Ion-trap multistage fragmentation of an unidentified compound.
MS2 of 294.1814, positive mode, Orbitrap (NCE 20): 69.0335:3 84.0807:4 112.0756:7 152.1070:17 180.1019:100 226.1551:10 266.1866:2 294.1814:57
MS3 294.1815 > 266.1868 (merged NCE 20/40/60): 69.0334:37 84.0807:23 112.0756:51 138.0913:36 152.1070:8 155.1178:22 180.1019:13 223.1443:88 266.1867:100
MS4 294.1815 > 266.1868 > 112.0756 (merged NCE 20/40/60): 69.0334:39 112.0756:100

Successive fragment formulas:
C15H24N3O3+ -(CO)-> C14H24N3O2+ -(C8H14N2O)-> C6H10NO+
{"adduct": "[M+H]+", "formula": "C15H23N3O3", "smiles": "CC1C(=O)NCCN1C(=O)C1CCCN(C(=O)C2CC2)C1"}
